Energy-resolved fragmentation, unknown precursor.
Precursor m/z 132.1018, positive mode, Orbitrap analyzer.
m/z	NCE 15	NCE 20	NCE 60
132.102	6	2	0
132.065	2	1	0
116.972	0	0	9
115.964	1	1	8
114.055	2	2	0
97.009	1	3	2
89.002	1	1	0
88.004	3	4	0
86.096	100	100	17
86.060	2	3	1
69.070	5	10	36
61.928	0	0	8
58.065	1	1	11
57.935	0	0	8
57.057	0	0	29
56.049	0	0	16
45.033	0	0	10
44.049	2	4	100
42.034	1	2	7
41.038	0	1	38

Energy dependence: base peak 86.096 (C5H12N+) at low CE -> 44.049 (C2H6N+) at high CE.
ADDUCT: [M+H]+
FRAGMENTS: 86.096 C5H12N+; 69.070 C5H9+; 58.065 C3H8N+; 57.057 C3H7N+; 56.049 C3H6N+; 44.049 C2H6N+; 41.038 C3H5+
FORMULA: C6H13NO2
SMILES: CCC(C)C(N)C(=O)O
